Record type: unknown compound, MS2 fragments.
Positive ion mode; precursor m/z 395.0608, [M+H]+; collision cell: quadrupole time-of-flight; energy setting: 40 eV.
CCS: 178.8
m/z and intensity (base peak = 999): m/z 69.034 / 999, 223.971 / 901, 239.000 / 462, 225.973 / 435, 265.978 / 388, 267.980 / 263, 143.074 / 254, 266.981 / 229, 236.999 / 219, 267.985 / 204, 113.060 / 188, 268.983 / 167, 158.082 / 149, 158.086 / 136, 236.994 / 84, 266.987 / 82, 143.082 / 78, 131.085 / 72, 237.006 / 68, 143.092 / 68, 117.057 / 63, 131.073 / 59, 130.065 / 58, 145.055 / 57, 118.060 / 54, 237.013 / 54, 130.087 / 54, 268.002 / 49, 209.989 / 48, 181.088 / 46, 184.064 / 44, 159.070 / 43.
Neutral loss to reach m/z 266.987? C6H10NO2. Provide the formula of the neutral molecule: C17H19BrN2O4. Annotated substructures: carboxylic acid; amide; benzene ring; indole; aryl bromide. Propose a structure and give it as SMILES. [nH]1cc(CC(NC(=O)CC2CCOC2)C(=O)O)c2cc(Br)ccc12.
